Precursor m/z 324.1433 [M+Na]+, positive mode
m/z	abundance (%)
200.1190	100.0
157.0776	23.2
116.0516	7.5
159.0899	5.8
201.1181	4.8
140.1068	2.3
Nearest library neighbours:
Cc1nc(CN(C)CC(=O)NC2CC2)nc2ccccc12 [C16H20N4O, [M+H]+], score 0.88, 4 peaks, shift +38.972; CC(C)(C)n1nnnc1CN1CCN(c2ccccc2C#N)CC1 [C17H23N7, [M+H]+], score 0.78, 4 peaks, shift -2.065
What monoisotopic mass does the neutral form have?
301.1539
Candidate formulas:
C15H19N5O2 (+0.7 ppm), C13H24N3O3P (-4.8 ppm), C10H19F4N5O (+5.0 ppm), C8H24FN7S2 (+7.4 ppm); 23 CHNOPSFCl formulas within 10 ppm
Deduce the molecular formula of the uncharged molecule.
C15H19N5O2
Deduced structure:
CNC(=O)NC(=O)CN(C)Cc1nc(C)c2ccccc2n1
Instrument:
Bruker timsTOF Pro 2
CE:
40 eV
CCS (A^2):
181.5
